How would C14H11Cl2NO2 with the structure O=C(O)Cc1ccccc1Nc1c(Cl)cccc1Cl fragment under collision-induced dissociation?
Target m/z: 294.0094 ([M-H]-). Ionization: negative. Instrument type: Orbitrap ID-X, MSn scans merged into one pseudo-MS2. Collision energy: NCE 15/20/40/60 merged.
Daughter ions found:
178.066  5, 214.042  10, 250.018  100, 294.009  2
